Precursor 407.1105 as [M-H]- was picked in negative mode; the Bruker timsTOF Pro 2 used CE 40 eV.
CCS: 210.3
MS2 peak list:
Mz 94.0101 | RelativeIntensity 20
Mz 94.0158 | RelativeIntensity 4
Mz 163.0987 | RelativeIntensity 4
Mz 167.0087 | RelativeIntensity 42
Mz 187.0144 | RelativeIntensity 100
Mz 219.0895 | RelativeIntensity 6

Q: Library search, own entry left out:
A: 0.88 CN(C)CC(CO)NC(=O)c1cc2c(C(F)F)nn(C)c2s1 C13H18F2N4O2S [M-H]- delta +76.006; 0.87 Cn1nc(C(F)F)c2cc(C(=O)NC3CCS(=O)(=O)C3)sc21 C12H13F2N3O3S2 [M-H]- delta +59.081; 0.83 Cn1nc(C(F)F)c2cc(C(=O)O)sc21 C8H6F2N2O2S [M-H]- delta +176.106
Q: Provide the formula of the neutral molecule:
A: C17H18F2N6O2S
Q: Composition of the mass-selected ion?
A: C17H17F2N6O2S-
Q: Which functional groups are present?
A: amide, lactam, thiophene, pyrazole
Q: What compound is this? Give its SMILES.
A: Cc1cc(N2CCC(NC(=O)c3cc4c(C(F)F)nn(C)c4s3)C2=O)n(C)n1
